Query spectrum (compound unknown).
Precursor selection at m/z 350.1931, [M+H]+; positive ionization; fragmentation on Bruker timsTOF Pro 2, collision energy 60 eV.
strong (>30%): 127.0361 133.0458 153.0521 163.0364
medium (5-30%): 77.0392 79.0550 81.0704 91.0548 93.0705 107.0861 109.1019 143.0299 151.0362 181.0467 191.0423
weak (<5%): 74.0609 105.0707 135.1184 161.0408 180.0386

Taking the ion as [M+H]+, the neutral mass is 350.1931 - 1.0073 = 349.1858 Da.
Taking C20H25F2NO2 from the 34 candidates at 10 ppm (+1.4 ppm error, RDBE 8).
Interpretation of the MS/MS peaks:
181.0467 C10H7F2O+, loss of C10H19NO
163.0364 C10H5F2+, loss of C10H21NO2
153.0521 C9H7F2+, loss of C11H19NO2
151.0362 C9H5F2+, loss of C11H21NO2
127.0361 C7H5F2+, loss of C13H21NO2
109.1019 C8H13+, loss of C12H13F2NO2
107.0861 C8H11+, loss of C12H15F2NO2
91.0548 C7H7+, loss of C13H19F2NO2; benzyl/tropylium
81.0704 C6H9+, loss of C14H17F2NO2
Explained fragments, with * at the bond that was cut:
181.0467 *C(=O)C1CC1c1ccc(F)cc1F
153.0521 *C1CC1c1ccc(F)cc1F
151.0362 *C1CC1c1ccc(F)cc1F
127.0361 *C(*)c1ccc(F)cc1F
Hence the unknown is O=C(NC1CCOC2(CCCCC2)C1)C1CC1c1ccc(F)cc1F, corresponding to C20H25F2NO2.
